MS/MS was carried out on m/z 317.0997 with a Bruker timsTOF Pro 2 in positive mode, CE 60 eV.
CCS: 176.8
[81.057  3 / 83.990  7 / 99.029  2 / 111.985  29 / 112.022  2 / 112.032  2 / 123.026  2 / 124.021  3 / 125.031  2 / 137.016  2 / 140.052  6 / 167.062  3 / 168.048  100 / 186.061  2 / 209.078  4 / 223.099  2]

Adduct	[M+H]+
Formula	C13H20N2O3S2
Smiles	CC1C(NC(=O)c2csc(C(C)(C)C)n2)CCS1(=O)=O
